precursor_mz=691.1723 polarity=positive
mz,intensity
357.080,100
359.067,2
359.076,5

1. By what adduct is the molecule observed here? [2M+Na]+
2. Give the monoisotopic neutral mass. 334.0900
3. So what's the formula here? C15H15FN4O2S
4. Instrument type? Bruker timsTOF Pro 2
5. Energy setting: 20 eV
6. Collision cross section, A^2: 246.6
